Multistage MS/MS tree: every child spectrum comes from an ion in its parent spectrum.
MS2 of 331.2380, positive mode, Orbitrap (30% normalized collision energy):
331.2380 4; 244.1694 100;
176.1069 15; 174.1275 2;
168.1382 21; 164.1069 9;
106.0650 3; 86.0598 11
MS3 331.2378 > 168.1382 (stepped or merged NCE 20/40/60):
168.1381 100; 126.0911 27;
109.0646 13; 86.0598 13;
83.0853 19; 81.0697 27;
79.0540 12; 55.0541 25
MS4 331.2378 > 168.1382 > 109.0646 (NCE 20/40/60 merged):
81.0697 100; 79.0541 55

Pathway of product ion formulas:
C20H31N2O2+ -(C10H13NO)-> C10H18NO+ -(C3H9N)-> C7H9O+
adduct: [M+H]+
formula: C20H30N2O2
smiles: CC(C)NC(=O)C1(c2ccc(NC(=O)C(C)C)cc2)CCCCC1
